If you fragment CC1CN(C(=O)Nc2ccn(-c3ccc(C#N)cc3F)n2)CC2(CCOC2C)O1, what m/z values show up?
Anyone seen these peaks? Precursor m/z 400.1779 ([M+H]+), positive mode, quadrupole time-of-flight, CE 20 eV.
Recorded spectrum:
dominant (over 30%): 400.1789, 97.0653
intermediate (5 to 30%): 172.1340, 286.1106, 229.0527, 304.1212, 88.0765
minor (up to 5%): 203.0734, 128.1075, 316.1213, 154.1231
